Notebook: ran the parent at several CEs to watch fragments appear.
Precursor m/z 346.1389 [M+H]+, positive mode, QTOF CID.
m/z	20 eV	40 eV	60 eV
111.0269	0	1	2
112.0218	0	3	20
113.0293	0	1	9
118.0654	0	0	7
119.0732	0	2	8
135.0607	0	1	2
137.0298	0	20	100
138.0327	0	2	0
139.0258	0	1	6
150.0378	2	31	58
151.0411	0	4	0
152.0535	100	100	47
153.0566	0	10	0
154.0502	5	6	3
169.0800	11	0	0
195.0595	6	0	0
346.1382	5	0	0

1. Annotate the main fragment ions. 137.0298 C7H7NS+; 112.0218 C5H6NS+
2. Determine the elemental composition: C18H20FN3OS
3. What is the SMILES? Cc1csc(C(NC(=O)NC2(c3cccc(F)c3)CC2)C2CC2)n1
4. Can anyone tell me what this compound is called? 1-[cyclopropyl(4-methyl-1,3-thiazol-2-yl)methyl]-3-[1-(3-fluorophenyl)cyclopropyl]urea
